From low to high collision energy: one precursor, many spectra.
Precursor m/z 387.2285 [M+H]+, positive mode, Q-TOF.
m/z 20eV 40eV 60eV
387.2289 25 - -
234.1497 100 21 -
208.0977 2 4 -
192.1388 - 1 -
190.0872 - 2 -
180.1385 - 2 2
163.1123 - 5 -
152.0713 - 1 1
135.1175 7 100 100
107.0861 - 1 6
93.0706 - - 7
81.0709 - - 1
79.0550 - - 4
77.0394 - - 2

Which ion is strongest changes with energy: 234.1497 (C14H20NO2+) at the low end, 135.1175 (C10H15+) at the high end.
- What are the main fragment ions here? 234.1497 C14H20NO2+; 135.1175 C10H15+
- Best-fit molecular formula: C22H30N2O4
- What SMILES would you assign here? N(CCC(=O)Nc1ccc(OC)c(OC)c1)C(=O)C12CC3CC(CC(C3)C1)C2
